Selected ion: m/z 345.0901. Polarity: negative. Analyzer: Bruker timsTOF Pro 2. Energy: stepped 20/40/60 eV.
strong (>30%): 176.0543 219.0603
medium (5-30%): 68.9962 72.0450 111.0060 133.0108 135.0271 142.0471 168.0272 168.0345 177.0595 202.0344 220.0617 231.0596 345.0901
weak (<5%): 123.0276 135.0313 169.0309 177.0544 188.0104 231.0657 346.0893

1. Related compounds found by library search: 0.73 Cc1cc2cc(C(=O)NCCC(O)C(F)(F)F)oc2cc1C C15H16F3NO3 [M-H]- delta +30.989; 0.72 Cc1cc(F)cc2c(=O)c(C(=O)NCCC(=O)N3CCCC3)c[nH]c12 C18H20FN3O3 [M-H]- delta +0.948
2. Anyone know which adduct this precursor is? [M-H]-
3. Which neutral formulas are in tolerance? C10H15FN8O3S (+0.6 ppm), C11H19N6O3PS (-0.9 ppm), C16H21F2O2PS (+1.7 ppm), C15H17F3N2O2S (+3.2 ppm), C13H17F2N4O3P (-9.4 ppm); 97 CHNOPSFCl formulas within 10 ppm
4. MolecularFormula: C15H17F3N2O2S
5. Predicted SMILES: CC(NC(=O)NCCC(O)C(F)(F)F)c1csc2ccccc12
